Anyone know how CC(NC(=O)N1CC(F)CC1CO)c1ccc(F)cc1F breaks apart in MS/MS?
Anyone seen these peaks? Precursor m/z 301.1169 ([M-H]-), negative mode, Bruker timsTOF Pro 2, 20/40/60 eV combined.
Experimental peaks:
mz = 93.0144 I = 47
mz = 98.0612 I = 77
mz = 113.0210 I = 39
mz = 162.0364 I = 60
mz = 182.0423 I = 100
mz = 261.1052 I = 40
mz = 281.1110 I = 51
mz = 301.1174 I = 49
CCS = 166.5
